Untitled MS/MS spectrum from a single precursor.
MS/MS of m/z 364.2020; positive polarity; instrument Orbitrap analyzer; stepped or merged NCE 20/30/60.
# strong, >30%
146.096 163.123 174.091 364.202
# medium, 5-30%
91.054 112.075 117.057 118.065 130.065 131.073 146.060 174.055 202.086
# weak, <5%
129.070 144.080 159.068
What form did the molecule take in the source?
[M+H]+
State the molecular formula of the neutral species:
C22H25N3O2
Identify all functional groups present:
amide; benzene ring; pyridine; indole
Structure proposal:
CCOc1cccc2[nH]cc(CC(=O)NCC3(c4ccccn4)CCC3)c12
